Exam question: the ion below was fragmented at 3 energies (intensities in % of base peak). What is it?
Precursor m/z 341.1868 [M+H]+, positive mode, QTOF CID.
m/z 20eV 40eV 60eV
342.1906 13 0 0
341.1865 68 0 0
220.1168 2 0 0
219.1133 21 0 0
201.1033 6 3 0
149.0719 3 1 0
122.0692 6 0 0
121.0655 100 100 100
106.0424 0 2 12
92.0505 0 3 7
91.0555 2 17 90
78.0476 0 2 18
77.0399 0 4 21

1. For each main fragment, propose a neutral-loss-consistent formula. 219.1133 C12H15N2O2+; 121.0655 C8H9O+; 106.0424 C7H6O+; 91.0555 C7H7+; 78.0476 C6H6+; 77.0399 C6H5+
2. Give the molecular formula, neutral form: C20H24N2O3
3. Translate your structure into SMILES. COc1cccc(CN(CC2CCCO2)C(=O)c2ccc(C)cn2)c1
